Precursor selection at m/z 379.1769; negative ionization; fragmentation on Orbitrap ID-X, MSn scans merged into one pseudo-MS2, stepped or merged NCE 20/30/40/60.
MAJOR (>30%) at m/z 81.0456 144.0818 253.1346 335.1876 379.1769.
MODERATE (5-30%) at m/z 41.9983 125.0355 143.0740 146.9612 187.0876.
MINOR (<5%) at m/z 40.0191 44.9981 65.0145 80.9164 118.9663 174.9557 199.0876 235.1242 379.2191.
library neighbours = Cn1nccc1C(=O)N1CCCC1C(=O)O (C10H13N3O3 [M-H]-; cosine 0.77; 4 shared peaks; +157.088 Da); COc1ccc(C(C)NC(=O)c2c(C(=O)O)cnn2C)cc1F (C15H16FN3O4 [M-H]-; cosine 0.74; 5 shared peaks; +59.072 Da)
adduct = [M-H]-
candidate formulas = C21H24N4O3 (-1.7 ppm), C20H32Cl2F2 (-1.9 ppm), C15H30Cl2N6O (-4.3 ppm); 35 CHNOPSFCl formulas within 5 ppm
formula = C21H24N4O3
smiles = Cc1cc(C)c2cc(C(=O)N3CCC(n4ncc(C(=O)O)c4C)CC3)[nH]c2c1
